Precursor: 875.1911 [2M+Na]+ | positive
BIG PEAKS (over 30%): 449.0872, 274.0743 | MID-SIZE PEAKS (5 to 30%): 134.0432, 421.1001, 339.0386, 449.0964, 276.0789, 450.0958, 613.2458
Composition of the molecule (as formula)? C20H18N4O5S
Candidate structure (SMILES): Cc1noc(NS(=O)(=O)c2ccc(NC(=O)COc3ccccc3C#N)cc2)c1C
Instrument: Bruker timsTOF Pro 2
CE: 60 eV
CCS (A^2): 277.1
